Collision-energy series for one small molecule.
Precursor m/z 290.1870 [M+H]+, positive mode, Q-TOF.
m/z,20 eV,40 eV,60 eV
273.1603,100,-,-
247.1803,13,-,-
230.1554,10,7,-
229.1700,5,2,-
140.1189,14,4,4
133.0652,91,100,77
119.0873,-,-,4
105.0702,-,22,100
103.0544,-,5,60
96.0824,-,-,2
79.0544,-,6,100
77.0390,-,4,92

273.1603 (C16H21N2O2+) rules the low-energy spectrum, and 105.0702 (C8H9+) rules the high-energy one.
{"formula": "C16H23N3O2", "smiles": "CCc1ccc(C(=O)N2CCCCC2CNC(N)=O)cc1"}
